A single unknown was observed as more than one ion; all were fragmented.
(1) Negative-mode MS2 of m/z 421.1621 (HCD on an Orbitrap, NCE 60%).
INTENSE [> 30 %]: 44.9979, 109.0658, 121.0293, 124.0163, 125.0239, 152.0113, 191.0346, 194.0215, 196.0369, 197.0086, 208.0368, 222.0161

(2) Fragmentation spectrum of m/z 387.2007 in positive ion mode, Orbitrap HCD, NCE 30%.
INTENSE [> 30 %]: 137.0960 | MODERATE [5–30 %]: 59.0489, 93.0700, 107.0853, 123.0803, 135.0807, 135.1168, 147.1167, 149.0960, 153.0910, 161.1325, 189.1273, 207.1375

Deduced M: 386.1927 from 421.1621 as [M+Cl]-; 386.1934 from 387.2007 as [M+H]+.
Question: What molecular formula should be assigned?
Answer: C19H30O8
Question: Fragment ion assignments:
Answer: from the [M+Cl]- precursor, 125.0239 C6H5O3-, 124.0163 C6H4O3-, 121.0293 C7H5O2-, 109.0658 C7H9O-, 44.9979 CHO2-
Question: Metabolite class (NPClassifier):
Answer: Terpenoids > Apocarotenoids
Question: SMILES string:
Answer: CC1=CC(=O)CC(C)(C)C1C=CC(CO)OC1OC(CO)C(O)C(O)C1O
